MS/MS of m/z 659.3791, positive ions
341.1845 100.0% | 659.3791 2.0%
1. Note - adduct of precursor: [2M+Na]+
2. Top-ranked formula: C18H26N2O3
3. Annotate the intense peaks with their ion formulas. 341.1845 C18H26N2NaO3+
4. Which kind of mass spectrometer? Bruker timsTOF Pro 2
5. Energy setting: stepped 20/40/60 eV
6. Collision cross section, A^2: 271.2
